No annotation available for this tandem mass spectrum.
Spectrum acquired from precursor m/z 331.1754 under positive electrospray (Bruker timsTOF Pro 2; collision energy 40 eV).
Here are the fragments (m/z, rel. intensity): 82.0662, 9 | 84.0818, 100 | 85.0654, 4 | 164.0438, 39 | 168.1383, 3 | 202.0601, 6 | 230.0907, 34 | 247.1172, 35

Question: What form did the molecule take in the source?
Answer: [M+H]+
Question: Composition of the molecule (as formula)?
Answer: C15H21F3N4O
Question: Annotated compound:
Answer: 3-methyl-1-(4-{[6-(trifluoromethyl)pyridazin-3-yl]amino}piperidin-1-yl)butan-1-one
Question: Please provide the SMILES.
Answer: CC(C)CC(=O)N1CCC(Nc2ccc(C(F)(F)F)nn2)CC1
